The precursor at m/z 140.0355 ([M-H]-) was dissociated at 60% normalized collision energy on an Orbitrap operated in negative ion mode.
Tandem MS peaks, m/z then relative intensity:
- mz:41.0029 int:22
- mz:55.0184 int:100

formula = C6H7NO3
smiles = Cc1nocc1CC(=O)O
